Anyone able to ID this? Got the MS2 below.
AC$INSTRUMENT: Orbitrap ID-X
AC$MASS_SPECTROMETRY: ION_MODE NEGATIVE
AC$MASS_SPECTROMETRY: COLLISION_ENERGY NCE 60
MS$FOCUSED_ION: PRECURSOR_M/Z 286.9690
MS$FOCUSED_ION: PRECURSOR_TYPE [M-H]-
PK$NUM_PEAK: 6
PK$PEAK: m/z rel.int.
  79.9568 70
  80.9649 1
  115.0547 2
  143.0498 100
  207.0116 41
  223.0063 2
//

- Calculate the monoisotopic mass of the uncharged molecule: 287.9762
- Deduce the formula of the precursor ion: C10H7O6S2-
- Interpreted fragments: 207.0116 C10H7O3S-; 79.9568 O3S-
- Fragment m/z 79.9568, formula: O3S-
- What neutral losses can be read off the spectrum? O3S (sulfur trioxide) to 207.0116
- Key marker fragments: 79.9568 = SO3 radical anion
- Suggest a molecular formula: C10H8O6S2
- What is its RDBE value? 7
- What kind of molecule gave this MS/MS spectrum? Benzenoids > Naphthalenes > Naphthalene sulfonic acids and derivatives
- Functional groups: sulfonic acid; benzene ring
- Molecular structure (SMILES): O=S(=O)(O)c1cccc2c(S(=O)(=O)O)cccc12
- Best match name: 1,5-NAPHTHALENEDISULFONIC ACID
